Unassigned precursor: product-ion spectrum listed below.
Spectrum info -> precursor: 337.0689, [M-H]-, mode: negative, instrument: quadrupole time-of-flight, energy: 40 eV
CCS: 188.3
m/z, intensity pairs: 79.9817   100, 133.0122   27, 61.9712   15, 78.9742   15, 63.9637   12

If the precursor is [M-H]-, then M = 337.0689 + 1.0073 = 338.0762 Da.
Entry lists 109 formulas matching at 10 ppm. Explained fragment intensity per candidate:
C9H17F3N2O6S +0.7 ppm, 100%
C15H18N2O3S2 +0.9 ppm, 100%
C12H19FN2O4S2 -2.5 ppm, 100%
C13H20FO5PS +2.6 ppm, 100%
Tie-break: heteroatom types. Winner C15H18N2O3S2 (+0.9 ppm, RDBE 8); runner-up C9H17F3N2O6S needs more element kinds.
Consistent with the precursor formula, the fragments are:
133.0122 C8H5S-, loss of C7H12N2O3S
79.9817 H2NO2S-, loss of C15H15NOS
78.9742 HNO2S-, loss of C15H16NOS
63.9637 O2S-, loss of C15H17N2OS
61.9712 NOS-, loss of C15H17NO2S
Fragment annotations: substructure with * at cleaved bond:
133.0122 *c1cc2ccccc2s1
79.9817 *S(N)(=O)=O
78.9742 *S(N)(=O)=O
Answer: C15H18N2O3S2, NS(=O)(=O)CC1CCN(C(=O)c2cc3ccccc3s2)CC1
